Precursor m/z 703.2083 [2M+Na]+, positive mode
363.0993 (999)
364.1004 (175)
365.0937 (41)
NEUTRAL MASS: 340.1093
FORMULA: C15H20N2O5S
PRECURSOR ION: C30H40N4NaO10S2+
INSTRUMENT: Bruker timsTOF Pro 2
COLLISION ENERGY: 40 eV
CCS: 235.7
